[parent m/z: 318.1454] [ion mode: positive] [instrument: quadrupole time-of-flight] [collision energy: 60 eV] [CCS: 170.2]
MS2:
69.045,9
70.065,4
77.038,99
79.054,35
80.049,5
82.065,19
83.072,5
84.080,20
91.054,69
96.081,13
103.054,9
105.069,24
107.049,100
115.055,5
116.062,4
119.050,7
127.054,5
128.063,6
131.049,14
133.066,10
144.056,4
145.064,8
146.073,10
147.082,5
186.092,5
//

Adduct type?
[M+H]+
Formula:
C16H19N3O4
Report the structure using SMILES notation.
Cc1nn(CC(=O)N2CCC(COc3ccccc3)C2)c(=O)o1
Compound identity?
5-methyl-3-{2-oxo-2-[3-(phenoxymethyl)pyrrolidin-1-yl]ethyl}-2,3-dihydro-1,3,4-oxadiazol-2-one
